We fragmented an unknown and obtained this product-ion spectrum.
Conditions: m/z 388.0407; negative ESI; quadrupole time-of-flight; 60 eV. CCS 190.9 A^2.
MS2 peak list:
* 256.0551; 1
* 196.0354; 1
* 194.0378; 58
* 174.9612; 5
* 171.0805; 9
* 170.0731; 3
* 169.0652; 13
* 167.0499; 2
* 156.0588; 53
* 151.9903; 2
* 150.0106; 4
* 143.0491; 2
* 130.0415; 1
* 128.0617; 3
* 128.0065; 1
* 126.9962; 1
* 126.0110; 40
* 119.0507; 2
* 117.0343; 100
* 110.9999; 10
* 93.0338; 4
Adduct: [M-H]-
Give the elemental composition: C19H16ClNO4S
Compound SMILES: O=C(NCc1cc2ccccc2o1)C1(S(=O)(=O)c2ccc(Cl)cc2)CC1
Which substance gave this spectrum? N-[(1-benzofuran-2-yl)methyl]-1-(4-chlorobenzenesulfonyl)cyclopropane-1-carboxamide
